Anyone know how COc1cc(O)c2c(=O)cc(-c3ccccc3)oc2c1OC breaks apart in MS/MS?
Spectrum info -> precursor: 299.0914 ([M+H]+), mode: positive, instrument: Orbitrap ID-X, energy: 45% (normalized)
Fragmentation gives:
105.034=5 136.015=8 152.010=8 179.034=6 182.021=8 238.063=32 254.058=8 255.066=100 266.058=9 267.066=17 283.061=73 284.069=50 299.092=19
